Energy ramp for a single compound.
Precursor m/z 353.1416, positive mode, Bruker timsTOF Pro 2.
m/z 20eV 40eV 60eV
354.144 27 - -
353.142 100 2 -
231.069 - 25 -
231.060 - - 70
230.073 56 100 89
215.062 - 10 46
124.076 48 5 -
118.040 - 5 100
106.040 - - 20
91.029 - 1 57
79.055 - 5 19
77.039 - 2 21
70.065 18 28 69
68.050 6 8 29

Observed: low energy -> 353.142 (C19H18FN4O2+) base peak; high energy -> 118.040 (C6H4N3+) base peak.
- Adduct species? [M+H]+
- What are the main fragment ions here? 230.073 C12H9FN3O+, 118.040 C6H4N3+, 106.040 C5H4N3+, 91.029 C5H3N2+, 79.055 C6H7+, 77.039 C6H5+, 70.065 C4H8N+, 68.050 C4H6N+
- What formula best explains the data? C19H17FN4O2
- Report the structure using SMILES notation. Fc1ccc(Oc2ccc(-c3noc(C4CC45CCNC5)n3)cn2)cc1
